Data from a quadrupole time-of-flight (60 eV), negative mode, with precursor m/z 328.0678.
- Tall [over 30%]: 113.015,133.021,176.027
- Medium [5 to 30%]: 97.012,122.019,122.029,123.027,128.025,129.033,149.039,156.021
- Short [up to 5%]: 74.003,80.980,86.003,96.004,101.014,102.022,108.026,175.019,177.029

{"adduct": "[M-H]-", "formula": "C15H12FN5OS", "smiles": "O=C(Nc1cc(-n2cnnn2)ccc1F)c1sccc1C1CC1"}
